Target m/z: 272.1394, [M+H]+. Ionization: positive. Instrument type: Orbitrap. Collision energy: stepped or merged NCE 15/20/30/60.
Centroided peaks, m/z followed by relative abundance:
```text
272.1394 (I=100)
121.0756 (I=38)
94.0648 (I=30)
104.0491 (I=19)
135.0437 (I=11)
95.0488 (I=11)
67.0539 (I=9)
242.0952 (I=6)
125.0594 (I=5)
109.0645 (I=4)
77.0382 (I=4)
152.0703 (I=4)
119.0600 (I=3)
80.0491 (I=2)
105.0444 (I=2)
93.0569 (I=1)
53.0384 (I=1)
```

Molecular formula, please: C15H17N3O2. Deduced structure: COc1cccc(C(=O)NC2CCc3nc[nH]c3C2)c1.
